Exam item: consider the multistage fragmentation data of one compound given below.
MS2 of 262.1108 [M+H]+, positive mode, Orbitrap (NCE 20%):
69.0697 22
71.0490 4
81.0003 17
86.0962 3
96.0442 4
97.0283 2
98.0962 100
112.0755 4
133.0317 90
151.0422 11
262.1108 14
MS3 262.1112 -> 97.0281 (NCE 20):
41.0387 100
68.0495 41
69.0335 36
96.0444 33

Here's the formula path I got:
C11H20NO4S+ -(C6H15NO2S)-> C5H5O2+
formula: C11H19NO4S
smiles: CS(=O)(=O)CC1(C(=O)NC2CCCC2)COC1
